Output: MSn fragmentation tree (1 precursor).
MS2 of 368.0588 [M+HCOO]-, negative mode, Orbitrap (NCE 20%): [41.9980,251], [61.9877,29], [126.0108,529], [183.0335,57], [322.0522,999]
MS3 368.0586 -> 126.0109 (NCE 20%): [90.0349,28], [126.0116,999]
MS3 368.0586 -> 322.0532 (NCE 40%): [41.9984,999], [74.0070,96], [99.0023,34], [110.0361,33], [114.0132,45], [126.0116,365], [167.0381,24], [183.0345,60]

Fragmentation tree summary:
C14H15ClN5O3S- -(C8H10N4O3S)-> C6H5ClN-
C14H15ClN5O3S- -(CH2O2)-> C13H13ClN5OS-
Formula: C13H14ClN5OS. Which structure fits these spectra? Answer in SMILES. Cc1nnc(N2CC(NC(=O)Nc3cccc(Cl)c3)C2)s1.
